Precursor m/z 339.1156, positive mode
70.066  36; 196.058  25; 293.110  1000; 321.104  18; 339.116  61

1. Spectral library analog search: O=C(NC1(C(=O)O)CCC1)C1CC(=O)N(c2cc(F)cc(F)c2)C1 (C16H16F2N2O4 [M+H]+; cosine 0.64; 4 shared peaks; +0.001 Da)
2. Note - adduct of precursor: [M+H]+
3. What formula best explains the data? C16H16F2N2O4
4. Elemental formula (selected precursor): C16H17F2N2O4+
5. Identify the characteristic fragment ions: 70.066 = pyrrolinium (proline/pyrrolidine immonium)
6. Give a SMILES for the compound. O=C(O)C1CCCN1C(=O)C1CCN(c2ccc(F)c(F)c2)C1=O
7. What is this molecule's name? 1-[1-(3,4-difluorophenyl)-2-oxopyrrolidine-3-carbonyl]pyrrolidine-2-carboxylic acid
8. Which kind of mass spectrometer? Bruker timsTOF Pro 2
9. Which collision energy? 20 eV
10. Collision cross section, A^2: 175.2
